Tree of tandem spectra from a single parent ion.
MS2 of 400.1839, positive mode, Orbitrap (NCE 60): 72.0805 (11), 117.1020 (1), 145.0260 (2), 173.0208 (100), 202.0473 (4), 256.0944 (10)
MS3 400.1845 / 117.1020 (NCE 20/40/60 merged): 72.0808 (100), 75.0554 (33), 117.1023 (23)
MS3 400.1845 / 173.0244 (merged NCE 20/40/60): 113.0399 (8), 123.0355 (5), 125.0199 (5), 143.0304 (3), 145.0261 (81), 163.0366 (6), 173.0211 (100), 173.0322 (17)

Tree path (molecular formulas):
C19H25F3N3O3+, minus C14H12F3NO2 gives C5H13N2O+
1. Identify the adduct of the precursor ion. [M+H]+
2. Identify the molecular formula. C19H24F3N3O3
3. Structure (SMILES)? CC(C)N(CC(N)=O)C(=O)C1CCN(C(=O)c2ccc(C(F)(F)F)cc2)CC1
